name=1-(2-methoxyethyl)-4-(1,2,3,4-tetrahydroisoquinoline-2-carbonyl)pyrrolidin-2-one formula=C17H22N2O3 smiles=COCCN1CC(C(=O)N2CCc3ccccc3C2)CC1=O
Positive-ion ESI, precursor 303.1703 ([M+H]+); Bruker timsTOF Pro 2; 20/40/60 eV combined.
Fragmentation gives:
mz: [82.0653, 88.0758, 91.0545, 105.0701, 110.0604, 115.0545, 117.0701, 132.0812, 134.0968, 142.0650, 146.0968, 160.0763, 188.1074, 198.0918, 214.1226, 216.1022, 228.1006, 242.1182, 271.1443, 303.1710]
intensity: [23, 55, 4, 6, 81, 8, 12, 5, 14, 7, 10, 4, 8, 3, 3, 43, 2, 5, 100, 56]
label: ["C5H8N+", "C4H10NO+", "C7H7+", "C8H9+", "C6H8NO+", "C9H7+", "C9H9+", "C9H10N+", "C9H12N+", "C10H8N+", "C10H12N+", "C10H10NO+", "C12H14NO+", "C13H12NO+", "C14H16NO+", "C13H14NO2+", "C14H14NO2+", "C15H16NO2+", "C16H19N2O2+", "C17H23N2O3+"]
